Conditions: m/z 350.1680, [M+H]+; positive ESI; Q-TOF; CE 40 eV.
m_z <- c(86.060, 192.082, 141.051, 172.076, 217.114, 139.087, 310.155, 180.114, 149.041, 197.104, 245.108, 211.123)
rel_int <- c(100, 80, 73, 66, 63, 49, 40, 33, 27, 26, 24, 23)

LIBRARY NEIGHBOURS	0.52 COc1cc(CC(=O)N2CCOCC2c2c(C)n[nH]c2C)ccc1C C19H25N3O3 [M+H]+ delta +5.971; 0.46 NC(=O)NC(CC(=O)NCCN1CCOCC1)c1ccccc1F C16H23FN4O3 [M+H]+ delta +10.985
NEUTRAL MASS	349.1602
FORMULA	C18H21F2N3O2
GROUPS	amide, benzene ring, morpholine, pyrazole
SMILES	Cc1n[nH]c(C)c1C1COCCN1C(=O)Cc1cccc(C(F)F)c1
